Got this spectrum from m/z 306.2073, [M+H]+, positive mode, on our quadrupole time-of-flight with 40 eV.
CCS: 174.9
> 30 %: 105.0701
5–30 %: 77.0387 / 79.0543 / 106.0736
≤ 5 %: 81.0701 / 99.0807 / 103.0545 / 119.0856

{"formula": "C18H27NO3", "fragments": "119.0856 C9H11+; 105.0701 C8H9+; 103.0545 C8H7+; 81.0701 C6H9+; 79.0543 C6H7+; 77.0387 C6H5+", "rdbe": "6", "smiles": "Cc1ccccc1CN(C)C(=O)C(C)OCC1CCCCO1"}
